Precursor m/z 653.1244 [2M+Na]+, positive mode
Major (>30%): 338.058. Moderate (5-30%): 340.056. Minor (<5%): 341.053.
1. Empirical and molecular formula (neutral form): C15H13N3O3S
2. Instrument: Bruker timsTOF Pro 2
3. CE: 20 eV
4. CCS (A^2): 250.3
